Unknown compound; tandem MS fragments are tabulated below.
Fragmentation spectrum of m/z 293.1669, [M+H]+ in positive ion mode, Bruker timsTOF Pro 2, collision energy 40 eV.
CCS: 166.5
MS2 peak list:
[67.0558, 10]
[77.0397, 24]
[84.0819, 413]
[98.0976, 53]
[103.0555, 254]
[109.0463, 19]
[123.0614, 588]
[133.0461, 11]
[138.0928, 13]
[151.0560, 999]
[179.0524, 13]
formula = C16H21FN2O2
groups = amide; primary amine; benzene ring; aryl fluoride
smiles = CN(C(=O)C1COc2cc(F)ccc2C1)C1(CN)CCC1
